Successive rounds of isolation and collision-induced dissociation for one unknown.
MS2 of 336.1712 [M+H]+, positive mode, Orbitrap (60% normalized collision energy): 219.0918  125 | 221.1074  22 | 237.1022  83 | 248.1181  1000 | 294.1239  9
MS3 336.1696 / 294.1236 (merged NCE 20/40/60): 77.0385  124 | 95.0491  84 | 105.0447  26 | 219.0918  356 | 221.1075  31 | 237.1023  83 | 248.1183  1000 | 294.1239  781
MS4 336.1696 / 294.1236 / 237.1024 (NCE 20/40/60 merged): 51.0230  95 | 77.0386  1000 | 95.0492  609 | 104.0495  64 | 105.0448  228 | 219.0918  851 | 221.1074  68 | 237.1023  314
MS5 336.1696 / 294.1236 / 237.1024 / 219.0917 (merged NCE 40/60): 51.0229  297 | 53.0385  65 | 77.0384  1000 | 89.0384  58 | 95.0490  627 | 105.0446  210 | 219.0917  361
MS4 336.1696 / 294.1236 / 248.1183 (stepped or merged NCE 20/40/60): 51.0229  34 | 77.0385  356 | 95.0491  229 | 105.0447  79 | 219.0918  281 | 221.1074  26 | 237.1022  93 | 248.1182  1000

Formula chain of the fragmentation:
C20H22N3O2+, minus C3H6 gives C17H16N3O2+, minus C2H3NO gives C15H13N2O+, minus H2O gives C15H11N2+
C20H22N3O2+, minus C3H6 gives C17H16N3O2+, minus CH2O2 gives C16H14N3+
Which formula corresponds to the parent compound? C20H21N3O2. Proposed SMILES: Cc1ccc2nc(NCC(=O)OC(C)C)nc(-c3ccccc3)c2c1.
